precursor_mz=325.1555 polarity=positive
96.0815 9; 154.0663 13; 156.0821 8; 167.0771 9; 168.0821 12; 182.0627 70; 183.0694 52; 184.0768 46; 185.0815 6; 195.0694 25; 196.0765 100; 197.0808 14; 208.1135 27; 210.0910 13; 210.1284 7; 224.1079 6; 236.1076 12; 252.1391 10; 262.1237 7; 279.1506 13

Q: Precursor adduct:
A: [M+H]+
Q: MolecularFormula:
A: C19H20N2O3
Q: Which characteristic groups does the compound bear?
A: carboxylic acid, amide, benzene ring, pyridine, pyrrolidine
Q: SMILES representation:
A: O=C(O)c1ccc(C(=O)N2CCCC2CCc2ccccc2)cn1
Q: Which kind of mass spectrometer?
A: Bruker timsTOF Pro 2
Q: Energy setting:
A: 40 eV
Q: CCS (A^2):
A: 173.4
